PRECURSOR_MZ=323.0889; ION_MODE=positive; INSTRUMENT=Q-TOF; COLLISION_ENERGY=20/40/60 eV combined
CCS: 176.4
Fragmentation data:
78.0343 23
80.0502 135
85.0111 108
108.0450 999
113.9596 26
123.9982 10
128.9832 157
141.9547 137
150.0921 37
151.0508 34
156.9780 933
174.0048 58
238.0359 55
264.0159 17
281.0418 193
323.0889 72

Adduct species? [M+H]+. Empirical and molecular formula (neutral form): C15H18N2O2S2. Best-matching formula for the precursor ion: C15H19N2O2S2+. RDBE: 8. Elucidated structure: CCCOc1ncccc1CNC(=O)c1sccc1SC.
